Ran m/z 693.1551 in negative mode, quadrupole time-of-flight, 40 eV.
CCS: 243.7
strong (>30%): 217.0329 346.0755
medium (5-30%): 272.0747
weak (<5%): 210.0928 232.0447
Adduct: [2M-H]-
Formula: C17H17NO5S
Fragments: 346.0755 C17H16NO5S-; 272.0747 C15H14NO2S-; 217.0329 C12H9O2S-
Smiles: O=C(O)C1(NS(=O)(=O)c2ccccc2-c2ccccc2)CCOC1
